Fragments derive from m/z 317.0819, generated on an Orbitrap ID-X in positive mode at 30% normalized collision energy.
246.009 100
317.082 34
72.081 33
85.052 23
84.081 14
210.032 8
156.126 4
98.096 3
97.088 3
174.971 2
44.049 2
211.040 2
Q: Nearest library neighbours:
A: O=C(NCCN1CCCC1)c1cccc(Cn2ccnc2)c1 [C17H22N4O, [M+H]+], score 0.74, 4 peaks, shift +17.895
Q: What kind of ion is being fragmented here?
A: [M+H]+
Q: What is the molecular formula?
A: C14H18Cl2N2O2
Q: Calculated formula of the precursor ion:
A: C14H19Cl2N2O2+
Q: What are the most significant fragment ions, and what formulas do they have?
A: 246.009 C10H10Cl2NO2+, 210.032 C10H9ClNO2+, 85.052 C4H7NO+, 84.081 C5H10N+, 72.081 C4H10N+
Q: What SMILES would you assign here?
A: O=C(COc1ccc(Cl)cc1Cl)NCCN1CCCC1
